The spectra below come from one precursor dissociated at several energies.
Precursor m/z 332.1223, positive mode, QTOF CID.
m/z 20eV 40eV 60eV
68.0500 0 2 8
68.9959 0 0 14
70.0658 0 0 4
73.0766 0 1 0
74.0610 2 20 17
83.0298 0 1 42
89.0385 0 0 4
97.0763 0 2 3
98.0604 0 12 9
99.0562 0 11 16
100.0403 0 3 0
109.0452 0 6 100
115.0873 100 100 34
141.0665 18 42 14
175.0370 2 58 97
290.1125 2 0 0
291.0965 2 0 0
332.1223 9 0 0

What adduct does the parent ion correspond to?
[M+H]+
Assigned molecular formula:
C14H16F3N3O3
Give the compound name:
3-acetamido-N-{[3-(trifluoromethoxy)phenyl]methyl}azetidine-1-carboxamide
What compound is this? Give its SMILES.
CC(=O)NC1CN(C(=O)NCc2cccc(OC(F)(F)F)c2)C1
